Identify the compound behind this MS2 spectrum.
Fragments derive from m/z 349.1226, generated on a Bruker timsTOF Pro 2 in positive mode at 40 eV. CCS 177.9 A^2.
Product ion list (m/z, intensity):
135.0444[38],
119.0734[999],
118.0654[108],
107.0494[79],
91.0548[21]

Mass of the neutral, [M+H]+ basis: 349.1226 - 1.0073 = 348.1153 Da
Formula: C17H20N2O4S, +2.7 ppm, RDBE 9 (one of 95 candidates at 10 ppm).
Main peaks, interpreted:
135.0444 C8H7O2+, loss of C9H14N2O2S
119.0734 C8H9N+, loss of C9H12NO4S
118.0654 C8H8N+, loss of C9H13NO4S
107.0494 C7H7O+, loss of C10H14N2O3S
Matched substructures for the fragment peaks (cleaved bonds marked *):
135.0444 *C(=O)Cc1ccccc1O
107.0494 *Cc1ccccc1O
The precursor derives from 2-(2-hydroxyphenyl)-N-[1-(2-methanesulfonamidophenyl)ethyl]acetamide (C17H20N2O4S), SMILES CC(NC(=O)Cc1ccccc1O)c1ccccc1NS(C)(=O)=O.
